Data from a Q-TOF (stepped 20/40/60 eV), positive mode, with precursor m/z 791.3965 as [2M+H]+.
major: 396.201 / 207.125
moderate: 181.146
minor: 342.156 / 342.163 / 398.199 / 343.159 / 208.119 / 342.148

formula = C19H24F3N5O
smiles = CC(NC(=O)NCCc1nnc2n1CCCCC2)c1ccc(C(F)(F)F)cc1
